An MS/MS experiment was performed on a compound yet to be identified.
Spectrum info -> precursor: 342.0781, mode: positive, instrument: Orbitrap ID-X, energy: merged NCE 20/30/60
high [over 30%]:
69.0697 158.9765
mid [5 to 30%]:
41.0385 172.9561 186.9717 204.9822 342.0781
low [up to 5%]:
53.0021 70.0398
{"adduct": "[M+H]+", "formula": "C15H17Cl2N3O2", "smiles": "CCCC1COC(Cn2cncn2)(c2ccc(Cl)cc2Cl)O1", "name": "Propiconazole"}
